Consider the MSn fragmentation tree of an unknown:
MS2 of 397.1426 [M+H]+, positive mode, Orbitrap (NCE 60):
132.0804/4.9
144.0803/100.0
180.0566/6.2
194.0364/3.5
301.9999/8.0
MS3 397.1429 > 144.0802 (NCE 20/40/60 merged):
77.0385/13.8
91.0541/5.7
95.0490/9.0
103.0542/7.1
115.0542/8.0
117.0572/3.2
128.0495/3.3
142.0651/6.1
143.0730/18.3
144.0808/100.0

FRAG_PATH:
C21H22ClN4O2+ -(C11H12ClN3O2)-> C10H10N+
Question: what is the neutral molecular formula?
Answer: C21H21ClN4O2
Question: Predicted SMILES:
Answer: Cc1cc2cc(CNC(=O)NC3CC(=O)N(c4ccc(Cl)cc4)C3)ccc2[nH]1
